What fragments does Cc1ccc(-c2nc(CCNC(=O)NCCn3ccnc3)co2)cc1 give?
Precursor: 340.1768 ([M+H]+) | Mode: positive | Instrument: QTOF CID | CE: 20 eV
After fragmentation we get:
87.0567 8 C3H7N2O+
138.0670 2 C6H8N3O+
186.0923 19 C12H12NO+
203.1185 2 C12H15N2O+
272.1402 100 C15H18N3O2+
340.1779 15 C18H22N5O2+
